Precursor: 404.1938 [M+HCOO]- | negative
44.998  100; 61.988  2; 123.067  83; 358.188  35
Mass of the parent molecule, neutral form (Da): 359.1957. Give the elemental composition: C18H25N5O3. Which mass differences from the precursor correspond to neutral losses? CH2O2 (formic acid from the adduct) to 358.188. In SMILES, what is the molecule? COc1ccc(CC(C)CNC(=O)N2CCn3cnnc3C2)cc1OC. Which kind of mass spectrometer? Orbitrap ID-X. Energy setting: NCE 20%.
